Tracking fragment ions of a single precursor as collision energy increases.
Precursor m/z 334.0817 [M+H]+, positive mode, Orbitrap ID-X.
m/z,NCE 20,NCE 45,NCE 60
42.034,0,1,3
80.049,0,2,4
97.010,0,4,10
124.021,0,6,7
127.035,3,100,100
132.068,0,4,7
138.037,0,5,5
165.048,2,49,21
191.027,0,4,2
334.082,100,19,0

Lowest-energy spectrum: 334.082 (C16H14F2N3OS+) on top. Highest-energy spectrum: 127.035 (C7H5F2+) on top.
formula	C16H13F2N3OS
smiles	Cn1nc(-c2cccs2)cc1C(=O)NCc1ccc(F)cc1F
